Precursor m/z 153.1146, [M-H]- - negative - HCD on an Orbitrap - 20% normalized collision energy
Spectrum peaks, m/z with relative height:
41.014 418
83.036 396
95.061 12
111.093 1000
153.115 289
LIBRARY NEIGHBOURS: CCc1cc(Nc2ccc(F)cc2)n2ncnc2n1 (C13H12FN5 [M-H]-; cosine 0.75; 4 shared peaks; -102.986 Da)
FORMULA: C7H14N4
PRECURSOR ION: C7H13N4-
RDBE: 3
CLASS: Organonitrogen compounds / Guanidines
SMILES: CCC(C)(C)N=C(N)NC#N
NAME: Guancydine
